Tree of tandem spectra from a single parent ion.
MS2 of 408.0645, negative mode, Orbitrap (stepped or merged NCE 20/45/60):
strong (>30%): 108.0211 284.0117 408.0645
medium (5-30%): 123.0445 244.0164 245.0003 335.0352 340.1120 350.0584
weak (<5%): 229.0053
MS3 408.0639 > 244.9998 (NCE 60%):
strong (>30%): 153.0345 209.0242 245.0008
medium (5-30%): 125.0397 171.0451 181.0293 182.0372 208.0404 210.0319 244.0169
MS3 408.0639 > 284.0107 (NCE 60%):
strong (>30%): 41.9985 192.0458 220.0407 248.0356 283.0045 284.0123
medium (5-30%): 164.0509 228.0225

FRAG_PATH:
C22H15ClNO5- -(C7H8O2)-> C15H7ClNO3-
What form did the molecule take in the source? [M-H]-. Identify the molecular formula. C22H16ClNO5. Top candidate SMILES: COc1ccc(OCC(=O)Nc2ccc3c(=O)c4cccc(Cl)c4oc3c2)cc1.
